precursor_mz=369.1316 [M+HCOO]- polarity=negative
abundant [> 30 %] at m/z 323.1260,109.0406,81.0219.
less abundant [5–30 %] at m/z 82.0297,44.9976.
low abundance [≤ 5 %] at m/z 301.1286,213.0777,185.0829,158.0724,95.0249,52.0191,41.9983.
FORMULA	C16H16N6O2
DIAGNOSTIC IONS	41.9983 = cyanate
RDBE	12
SMILES	Cn1nccc1-c1cncc(CNC(=O)Cn2ncccc2=O)c1
INSTRUMENT	Orbitrap ID-X, MSn scans merged into one pseudo-MS2
COLLISION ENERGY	stepped or merged NCE 15/20/40/60
